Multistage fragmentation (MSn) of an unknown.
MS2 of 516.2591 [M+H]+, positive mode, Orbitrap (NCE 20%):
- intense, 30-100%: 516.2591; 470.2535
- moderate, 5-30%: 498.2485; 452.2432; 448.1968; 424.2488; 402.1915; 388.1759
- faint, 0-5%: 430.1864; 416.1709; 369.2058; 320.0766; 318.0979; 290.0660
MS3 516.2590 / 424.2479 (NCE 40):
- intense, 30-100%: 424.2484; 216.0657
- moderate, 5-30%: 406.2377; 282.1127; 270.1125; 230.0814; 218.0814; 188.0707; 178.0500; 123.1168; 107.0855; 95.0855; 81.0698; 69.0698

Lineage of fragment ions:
C28H38NO8+, minus C2H4O4 gives C26H34NO4+
FORMULA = C28H37NO8
CLASS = Amino acids, peptides, and analogues
SMILES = CC(C)=CCCC(C)=CCCC1(C)Oc2c(c(O)cc3c2CN(C(CCC(=O)O)C(=O)O)C3=O)CC1O
